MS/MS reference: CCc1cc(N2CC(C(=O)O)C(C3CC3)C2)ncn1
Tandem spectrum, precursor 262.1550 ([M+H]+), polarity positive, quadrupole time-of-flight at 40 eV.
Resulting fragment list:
large (> 30 %): 136.087,176.119,262.156. medium (5–30 %): 108.068,109.076,121.064,124.087,174.104,176.082,202.134,220.109,247.132.
Ion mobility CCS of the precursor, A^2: 163.7
